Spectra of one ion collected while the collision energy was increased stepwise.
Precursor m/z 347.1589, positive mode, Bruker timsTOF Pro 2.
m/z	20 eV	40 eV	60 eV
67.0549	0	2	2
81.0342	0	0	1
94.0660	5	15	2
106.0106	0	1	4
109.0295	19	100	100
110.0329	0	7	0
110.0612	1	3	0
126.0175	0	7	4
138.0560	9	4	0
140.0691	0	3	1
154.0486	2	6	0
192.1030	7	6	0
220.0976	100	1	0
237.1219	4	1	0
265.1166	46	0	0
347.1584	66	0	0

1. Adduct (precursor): [M+H]+
2. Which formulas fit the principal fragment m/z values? 265.1166 C11H16F3N2O2+, 220.0976 C12H14NO3+
3. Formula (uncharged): C16H21F3N2O3
4. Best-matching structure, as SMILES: CCN(CC(F)(F)F)C(=O)C1CCCN(C(=O)c2ccc(C)o2)C1
5. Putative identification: N-ethyl-1-(5-methylfuran-2-carbonyl)-N-(2,2,2-trifluoroethyl)piperidine-3-carboxamide
